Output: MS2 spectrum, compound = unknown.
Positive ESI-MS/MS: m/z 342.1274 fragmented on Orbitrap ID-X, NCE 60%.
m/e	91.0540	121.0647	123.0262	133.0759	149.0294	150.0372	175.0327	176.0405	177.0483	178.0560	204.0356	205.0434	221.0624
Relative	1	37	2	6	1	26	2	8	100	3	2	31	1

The [M+H]+ assignment implies a neutral mass of 342.1274 - 1.0073 = 341.1201 Da.
Of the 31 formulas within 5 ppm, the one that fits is C18H19N3O2S (+1.0 ppm, RDBE 11).
Fragment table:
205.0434 C10H9N2OS+, loss of C8H11NO
178.0560 C9H10N2S+, loss of C9H10NO2
177.0483 C9H9N2S+, loss of C9H11NO2
176.0405 C9H8N2S+, loss of C9H12NO2
121.0647 C8H9O+, loss of C10H11N3OS; methoxybenzyl
Compound: c1cc(OC)ccc1CNC(=O)c1sc2nc(C)cc(C)c2c1N; Formula: C18H19N3O2S
Compound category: Organoheterocyclic compounds / Thienopyridines
